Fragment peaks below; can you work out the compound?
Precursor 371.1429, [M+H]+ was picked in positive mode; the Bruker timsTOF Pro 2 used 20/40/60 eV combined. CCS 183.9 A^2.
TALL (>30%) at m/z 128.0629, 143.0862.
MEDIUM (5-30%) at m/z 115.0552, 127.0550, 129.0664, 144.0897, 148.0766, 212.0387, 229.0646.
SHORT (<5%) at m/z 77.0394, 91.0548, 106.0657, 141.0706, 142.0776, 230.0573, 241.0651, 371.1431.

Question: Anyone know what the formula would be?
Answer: C20H22N2O3S
Question: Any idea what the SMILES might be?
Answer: CC(=O)Nc1cc(S(=O)(=O)N2CC3CCC2c2ccccc23)ccc1C
